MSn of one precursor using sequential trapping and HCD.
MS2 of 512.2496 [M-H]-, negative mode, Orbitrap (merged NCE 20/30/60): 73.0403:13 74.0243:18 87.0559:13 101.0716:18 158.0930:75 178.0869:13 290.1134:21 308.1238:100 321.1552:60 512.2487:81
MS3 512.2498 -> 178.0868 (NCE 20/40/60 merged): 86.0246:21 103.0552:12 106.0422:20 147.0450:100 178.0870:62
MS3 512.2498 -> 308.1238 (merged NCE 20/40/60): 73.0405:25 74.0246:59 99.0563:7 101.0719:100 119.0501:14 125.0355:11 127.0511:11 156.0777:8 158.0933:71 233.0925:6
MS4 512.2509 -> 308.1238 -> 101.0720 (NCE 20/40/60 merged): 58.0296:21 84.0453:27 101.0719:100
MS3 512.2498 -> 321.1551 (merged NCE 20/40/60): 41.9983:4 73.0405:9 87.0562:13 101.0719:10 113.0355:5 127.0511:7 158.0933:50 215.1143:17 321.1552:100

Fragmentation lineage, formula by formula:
C26H34N5O6- -(C16H22N4O4)-> C10H12NO2-
C26H34N5O6- -(C11H13NO2)-> C15H21N4O4-
{"formula": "C26H35N5O6", "smiles": "CC(NC(=O)C(N)Cc1ccc(O)cc1)C(=O)NCC(=O)N(C)C(Cc1ccccc1)C(=O)NCCO", "name": "DAMGO"}
